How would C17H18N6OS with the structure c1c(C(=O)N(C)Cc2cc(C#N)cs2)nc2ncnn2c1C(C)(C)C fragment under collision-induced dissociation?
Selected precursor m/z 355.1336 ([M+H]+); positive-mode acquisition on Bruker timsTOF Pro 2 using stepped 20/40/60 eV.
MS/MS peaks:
108.0798 3
120.0602 4
121.0528 4
122.0068 29 C6H4NS+
134.0721 5
147.0678 6
151.0334 12 C7H7N2S+
161.0832 8 C8H9N4+
162.0909 22
175.0987 8 C9H11N4+
176.1060 11
177.1139 15 C9H13N4+
355.1344 100 C17H19N6OS+
Collision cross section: 183.9
